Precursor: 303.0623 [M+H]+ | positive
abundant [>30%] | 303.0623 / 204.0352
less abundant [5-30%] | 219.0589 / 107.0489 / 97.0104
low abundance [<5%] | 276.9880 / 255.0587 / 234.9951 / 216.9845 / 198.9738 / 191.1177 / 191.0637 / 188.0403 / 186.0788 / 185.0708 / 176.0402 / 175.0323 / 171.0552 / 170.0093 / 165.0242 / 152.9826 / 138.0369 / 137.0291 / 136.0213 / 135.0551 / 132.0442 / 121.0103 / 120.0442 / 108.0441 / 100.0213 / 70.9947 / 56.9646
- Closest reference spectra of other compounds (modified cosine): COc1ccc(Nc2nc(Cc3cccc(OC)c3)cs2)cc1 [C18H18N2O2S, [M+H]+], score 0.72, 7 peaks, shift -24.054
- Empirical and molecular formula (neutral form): C15H14N2OS2
- Formula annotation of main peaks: 219.0589 C11H11N2OS+; 204.0352 C10H8N2OS+; 107.0489 C7H7O+; 100.0213 C4H6NS+; 97.0104 C5H5S+
- Substructures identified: methoxy, aniline nitrogen, benzene ring, thiophene, thiazole
- What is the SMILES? COc1ccccc1Nc1nc(Cc2ccsc2)cs1
- Which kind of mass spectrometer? Orbitrap ID-X
- Which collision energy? merged NCE 20/45/60
